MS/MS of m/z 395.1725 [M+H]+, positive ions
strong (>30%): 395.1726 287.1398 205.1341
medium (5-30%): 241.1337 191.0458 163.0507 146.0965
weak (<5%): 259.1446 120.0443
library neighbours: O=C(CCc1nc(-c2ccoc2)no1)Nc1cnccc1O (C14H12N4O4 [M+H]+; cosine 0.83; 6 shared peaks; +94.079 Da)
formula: C21H22N4O4
fragments: 241.1337 C15H17N2O+; 205.1341 C12H17N2O+; 191.0458 C9H7N2O3+; 163.0507 C8H7N2O2+; 146.0965 C10H12N+
smiles: CN(C(=O)CCc1nc(-c2ccco2)no1)C1CCCN(c2ccccc2)C1=O
name: 3-[3-(furan-2-yl)-1,2,4-oxadiazol-5-yl]-N-methyl-N-(2-oxo-1-phenylpiperidin-3-yl)propanamide
instrument: Bruker timsTOF Pro 2
collision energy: 20 eV
ccs: 185.3
